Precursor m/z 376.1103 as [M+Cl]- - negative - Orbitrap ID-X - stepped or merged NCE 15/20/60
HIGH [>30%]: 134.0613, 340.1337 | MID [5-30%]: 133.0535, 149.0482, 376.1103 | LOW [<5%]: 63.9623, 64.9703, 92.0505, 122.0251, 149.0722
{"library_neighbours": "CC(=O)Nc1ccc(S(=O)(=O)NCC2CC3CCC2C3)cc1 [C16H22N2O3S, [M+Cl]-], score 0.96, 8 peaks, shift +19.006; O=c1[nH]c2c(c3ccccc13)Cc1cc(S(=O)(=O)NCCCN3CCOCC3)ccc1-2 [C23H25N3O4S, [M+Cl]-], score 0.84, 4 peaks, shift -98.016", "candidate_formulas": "C15H23N3O4S (-0.1 ppm), C15H21ClFN5O (-2.8 ppm), C17H25Cl2N3 (-4.8 ppm); 28 CHNOPSFCl formulas within 5 ppm", "formula": "C15H23N3O4S", "precursor_ion": "C15H23ClN3O4S-", "fragments": "340.1337 C15H22N3O4S-; 134.0613 C8H8NO-; 63.9623 O2S-", "groups": "amide; tertiary amine; sulfonamide; benzene ring; morpholine", "smiles": "CC(=O)Nc1ccc(S(=O)(=O)NCCCN2CCOCC2)cc1"}
